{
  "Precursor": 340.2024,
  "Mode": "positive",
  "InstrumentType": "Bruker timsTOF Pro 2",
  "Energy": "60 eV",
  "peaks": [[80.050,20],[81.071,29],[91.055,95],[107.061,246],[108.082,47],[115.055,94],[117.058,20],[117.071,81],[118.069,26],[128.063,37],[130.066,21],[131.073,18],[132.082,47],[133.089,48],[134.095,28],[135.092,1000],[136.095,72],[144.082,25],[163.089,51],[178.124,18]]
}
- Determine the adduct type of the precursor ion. [M+H]+
- Neutral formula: C20H25N3O2
- Give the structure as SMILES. C1CCCc2[nH]nc(CC(=O)N3CCOC(C)(c4ccccc4)C3)c21
